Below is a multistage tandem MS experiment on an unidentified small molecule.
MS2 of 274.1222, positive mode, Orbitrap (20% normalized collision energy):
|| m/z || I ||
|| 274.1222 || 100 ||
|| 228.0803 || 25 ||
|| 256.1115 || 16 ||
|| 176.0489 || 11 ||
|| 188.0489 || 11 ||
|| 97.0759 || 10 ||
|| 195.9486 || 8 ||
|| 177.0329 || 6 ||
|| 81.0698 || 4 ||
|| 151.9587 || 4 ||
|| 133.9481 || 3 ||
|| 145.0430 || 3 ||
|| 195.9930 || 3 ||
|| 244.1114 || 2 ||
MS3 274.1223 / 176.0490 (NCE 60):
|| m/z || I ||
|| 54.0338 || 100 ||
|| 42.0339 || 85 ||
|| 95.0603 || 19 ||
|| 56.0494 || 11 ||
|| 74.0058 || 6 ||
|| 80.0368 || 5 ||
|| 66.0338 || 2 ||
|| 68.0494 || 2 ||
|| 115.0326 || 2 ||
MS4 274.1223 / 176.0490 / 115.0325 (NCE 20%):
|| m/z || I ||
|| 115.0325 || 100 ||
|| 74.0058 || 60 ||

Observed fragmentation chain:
C11H20N3O3S+, minus C6H10O gives C5H10N3O2S+, minus CH3NO2 gives C4H7N2S+
1. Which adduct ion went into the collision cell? [M+H]+
2. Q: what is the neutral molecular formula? C11H19N3O3S
3. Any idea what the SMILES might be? Cc1nc(S(=O)(=O)N2CCCC2CCO)cn1C
